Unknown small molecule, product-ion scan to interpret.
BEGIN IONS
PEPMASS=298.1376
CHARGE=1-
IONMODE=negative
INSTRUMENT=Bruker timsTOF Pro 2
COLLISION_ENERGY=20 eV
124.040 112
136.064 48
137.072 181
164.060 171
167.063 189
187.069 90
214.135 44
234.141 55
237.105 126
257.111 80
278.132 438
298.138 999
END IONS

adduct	[M-H]-
neutral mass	299.1445
precursor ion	C14H18F2N3O2-
fragments	278.132 C14H17FN3O2-; 257.111 C12H15F2N2O2-; 237.105 C12H14FN2O2-; 164.060 C8H8N2O2-; 137.072 C7H9N2O-
neutral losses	FH (hydrogen fluoride) to 278.132, C2H3N (acetonitrile) to 257.111
formula	C14H19F2N3O2
rdbe	6
groups	urea
smiles	Cc1noc(C2CC2)c1NC(=O)N1CCCC(F)(F)CC1
